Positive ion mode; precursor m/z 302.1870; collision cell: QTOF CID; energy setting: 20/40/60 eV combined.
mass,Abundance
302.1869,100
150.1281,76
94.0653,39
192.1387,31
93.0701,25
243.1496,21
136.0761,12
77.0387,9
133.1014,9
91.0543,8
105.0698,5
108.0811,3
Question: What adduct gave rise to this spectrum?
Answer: [M+H]+
Question: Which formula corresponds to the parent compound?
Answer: C17H23N3O2
Question: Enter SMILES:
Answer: CC(=O)NC12CC3CC(C1)CC(c1nc(C4CC4)no1)(C3)C2
